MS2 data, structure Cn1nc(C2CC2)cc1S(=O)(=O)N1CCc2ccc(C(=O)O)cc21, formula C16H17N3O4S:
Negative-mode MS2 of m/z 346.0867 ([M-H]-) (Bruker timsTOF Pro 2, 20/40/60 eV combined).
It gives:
# +++ [above 30% of base peak]
121.0767	185.0393	346.0860
# ++ [5-30%]
117.0580	161.0480	302.0966
Collision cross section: 194.0
